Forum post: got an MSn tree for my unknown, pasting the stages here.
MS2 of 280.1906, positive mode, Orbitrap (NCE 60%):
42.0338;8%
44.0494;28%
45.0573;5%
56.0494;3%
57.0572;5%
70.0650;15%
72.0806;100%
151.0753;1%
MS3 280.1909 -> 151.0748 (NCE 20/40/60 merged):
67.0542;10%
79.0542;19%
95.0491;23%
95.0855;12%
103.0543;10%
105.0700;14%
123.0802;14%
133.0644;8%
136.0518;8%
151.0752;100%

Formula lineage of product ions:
C16H26NO3+ -(C7H15NO)-> C9H11O2+
Which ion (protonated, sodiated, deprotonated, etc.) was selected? [M+H]+
Molecular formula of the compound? C16H25NO3
What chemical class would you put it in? Monoterpenoids
Assigned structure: CC(=O)Oc1cc(C(C)C)c(OCCN(C)C)cc1C
Common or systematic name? Moxisylyte
